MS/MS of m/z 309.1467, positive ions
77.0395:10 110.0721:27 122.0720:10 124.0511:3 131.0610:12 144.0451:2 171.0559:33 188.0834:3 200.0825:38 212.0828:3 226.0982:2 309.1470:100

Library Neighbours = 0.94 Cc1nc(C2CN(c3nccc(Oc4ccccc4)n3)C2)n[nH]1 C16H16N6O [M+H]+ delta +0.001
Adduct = [M+H-H2O]+
Candidate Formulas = C13H19FN6O3 (-0.9 ppm), C21H23FS (-1.4 ppm), C16H18N6O2 (+2.7 ppm), C10H20F2N6O4 (-4.4 ppm), C11H18F4N6O (+6.6 ppm); 48 CHNOPSFCl formulas within 10 ppm
Formula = C16H18N6O2
Smiles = O(C)C1CN(C(=O)Cn2cc3ccccc3n2)CC1c1c[nH]nn1
Instrument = Bruker timsTOF Pro 2
Collision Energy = stepped 20/40/60 eV
Ccs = 177.3
